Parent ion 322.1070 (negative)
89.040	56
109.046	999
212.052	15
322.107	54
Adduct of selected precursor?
[M-H]-
What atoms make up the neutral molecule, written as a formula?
C17H16F3NO2
Deduced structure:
CC(NC(=O)Cc1cccc(F)c1)c1cccc(OC(F)F)c1
Instrument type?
Bruker timsTOF Pro 2
Energy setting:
stepped 20/40/60 eV
Collision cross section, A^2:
172.9
